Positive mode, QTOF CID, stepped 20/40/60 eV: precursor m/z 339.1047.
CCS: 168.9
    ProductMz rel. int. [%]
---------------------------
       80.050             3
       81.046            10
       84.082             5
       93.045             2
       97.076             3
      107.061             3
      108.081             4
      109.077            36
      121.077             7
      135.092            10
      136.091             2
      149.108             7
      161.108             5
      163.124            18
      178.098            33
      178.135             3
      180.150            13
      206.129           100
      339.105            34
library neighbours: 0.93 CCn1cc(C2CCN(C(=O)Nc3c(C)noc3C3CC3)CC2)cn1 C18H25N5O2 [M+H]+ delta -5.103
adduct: [M+H]+
candidate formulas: C15H19ClN4OS (+1.8 ppm), C14H21Cl2FN2O2 (+3.0 ppm), C14H20F2O5S (-7.5 ppm), C16H18O8 (-8.1 ppm); 90 CHNOPSFCl formulas within 10 ppm
formula: C15H19ClN4OS
fragments: 206.129 C11H16N3O+, 180.150 C10H18N3+, 178.098 C9H12N3O+, 163.124 C10H15N2+, 149.108 C9H13N2+, 135.092 C8H11N2+, 109.077 C6H9N2+, 81.046 C4H5N2+
diagnostic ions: 84.082 = tetrahydropyridinium (piperidine type)
smiles: s1ccc(NC(=O)N2CCC(c3cnn(CC)c3)CC2)c1Cl
name: N-(2-chlorothiophen-3-yl)-4-(1-ethyl-1H-pyrazol-4-yl)piperidine-1-carboxamide
